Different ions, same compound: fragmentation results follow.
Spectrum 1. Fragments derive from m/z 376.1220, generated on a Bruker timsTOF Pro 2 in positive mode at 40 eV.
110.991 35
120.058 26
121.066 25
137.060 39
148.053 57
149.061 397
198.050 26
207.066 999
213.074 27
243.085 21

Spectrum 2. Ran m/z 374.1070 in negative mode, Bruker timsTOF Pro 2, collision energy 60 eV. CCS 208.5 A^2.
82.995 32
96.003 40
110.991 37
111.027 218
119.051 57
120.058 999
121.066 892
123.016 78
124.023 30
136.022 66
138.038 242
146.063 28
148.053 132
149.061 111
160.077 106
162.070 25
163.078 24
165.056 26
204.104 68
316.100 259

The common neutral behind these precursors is 375.1147 from 376.1220 as [M+H]+, 375.1143 from 374.1070 as [M-H]-.
1. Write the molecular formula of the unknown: C19H21NO5S
2. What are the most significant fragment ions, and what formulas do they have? from the [M-H]- precursor, 316.100 C17H18NO3S-; 138.038 C7H8NS-; 121.066 C8H9O-; 120.058 C8H8O-; 111.027 C6H7S-
3. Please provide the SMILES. C1CN(C(=O)c2cc(C)c(OCC(=O)O)c(C)c2)CC(c2ccsc2)O1
4. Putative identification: 2-{2,6-dimethyl-4-[2-(thiophen-3-yl)morpholine-4-carbonyl]phenoxy}acetic acid
